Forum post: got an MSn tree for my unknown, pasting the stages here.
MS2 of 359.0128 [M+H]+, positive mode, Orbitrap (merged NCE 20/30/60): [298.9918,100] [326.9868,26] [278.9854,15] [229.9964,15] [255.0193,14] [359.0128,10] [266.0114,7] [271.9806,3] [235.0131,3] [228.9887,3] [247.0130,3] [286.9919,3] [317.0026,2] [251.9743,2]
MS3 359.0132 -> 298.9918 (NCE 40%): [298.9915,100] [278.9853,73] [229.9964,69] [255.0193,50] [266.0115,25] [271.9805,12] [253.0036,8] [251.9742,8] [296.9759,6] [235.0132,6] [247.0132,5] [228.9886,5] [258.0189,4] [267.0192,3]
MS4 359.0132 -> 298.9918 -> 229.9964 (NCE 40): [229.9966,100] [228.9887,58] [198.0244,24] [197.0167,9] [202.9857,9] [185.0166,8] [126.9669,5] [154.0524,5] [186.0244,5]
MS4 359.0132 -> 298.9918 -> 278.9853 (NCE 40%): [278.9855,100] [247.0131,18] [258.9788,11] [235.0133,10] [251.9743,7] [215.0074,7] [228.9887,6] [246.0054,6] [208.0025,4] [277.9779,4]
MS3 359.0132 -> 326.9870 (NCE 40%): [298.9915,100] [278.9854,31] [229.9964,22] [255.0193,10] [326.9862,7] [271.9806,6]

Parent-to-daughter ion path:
C14H10F3N2O2S2+ -(C2H4O2)-> C12H6F3N2S2+ -(CF3)-> C11H6N2S2+
C14H10F3N2O2S2+ -(C2H4O2)-> C12H6F3N2S2+ -(FH)-> C12H5F2N2S2+
C14H10F3N2O2S2+ -(CH4O)-> C13H6F3N2OS2+
- So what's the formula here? C14H9F3N2O2S2
- Structure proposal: COC(=O)c1cc(C(F)(F)F)nc(SCc2cccs2)c1C#N
- Name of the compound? methyl 3-cyano-2-[(2-thienylmethyl)sulfanyl]-6-(trifluoromethyl)isonicotinate
